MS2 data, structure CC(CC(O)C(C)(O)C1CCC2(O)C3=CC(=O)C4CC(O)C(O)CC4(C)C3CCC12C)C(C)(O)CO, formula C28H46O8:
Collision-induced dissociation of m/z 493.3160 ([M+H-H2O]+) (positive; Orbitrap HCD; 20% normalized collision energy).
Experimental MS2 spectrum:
|mz|Height|ion|
|:-:|:-:|:-:|
|83.0855|69|C6H11+|
|129.0909|203|C7H13O2+|
|155.1059|107||
|173.1177|124|C9H17O3+|
|299.1651|178|C19H23O3+|
|301.1804|999|C19H25O3+|
|303.1964|153|C19H27O3+|
|329.2115|116|C21H29O3+|
|399.2553|98|C25H35O4+|
|421.2748|89||
|439.2862|184|C28H39O4+|
|457.2957|434|C28H41O5+|
|475.3084|125|C28H43O6+|
